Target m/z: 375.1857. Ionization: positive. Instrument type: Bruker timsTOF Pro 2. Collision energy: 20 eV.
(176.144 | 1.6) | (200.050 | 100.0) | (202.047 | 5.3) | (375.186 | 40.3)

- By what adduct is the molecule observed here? [M+H]+
- Possible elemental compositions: C19H32ClO3P (+1.8 ppm), C19H26N4O2S (+2.1 ppm), C13H26ClF3N6O (-6.5 ppm), C18H25F3N2O3 (-8.8 ppm); 78 CHNOPSFCl formulas within 10 ppm
- Best-fit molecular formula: C19H26N4O2S
- Connectivity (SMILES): COCCn1cnnc1SCC(=O)N1CCC(Cc2ccccc2)CC1
- Name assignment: 1-(4-benzylpiperidin-1-yl)-2-{[4-(2-methoxyethyl)-4H-1,2,4-triazol-3-yl]sulfanyl}ethan-1-one
